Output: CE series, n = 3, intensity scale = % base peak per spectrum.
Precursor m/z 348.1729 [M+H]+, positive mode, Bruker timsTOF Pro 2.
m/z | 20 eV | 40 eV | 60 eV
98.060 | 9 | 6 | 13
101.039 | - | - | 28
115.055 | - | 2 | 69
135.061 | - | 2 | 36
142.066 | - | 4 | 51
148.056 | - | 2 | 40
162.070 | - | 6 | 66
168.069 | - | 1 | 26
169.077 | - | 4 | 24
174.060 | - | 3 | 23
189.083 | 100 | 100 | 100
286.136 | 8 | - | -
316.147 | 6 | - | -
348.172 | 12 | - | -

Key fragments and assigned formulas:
189.083 C11H10FN2+; 174.060 C10H7FN2+; 162.070 C10H9FN+; 148.056 C9H7FN+; 101.039 C8H5+; 98.060 C5H8NO+
Formula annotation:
C18H22FN3O3
What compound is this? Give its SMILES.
COC1(C(=O)NC(C)c2ccc(-n3cccn3)c(F)c2)CCOCC1
What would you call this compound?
N-[(1R)-1-[3-fluoro-4-(1H-pyrazol-1-yl)phenyl]ethyl]-4-methoxyoxane-4-carboxamide
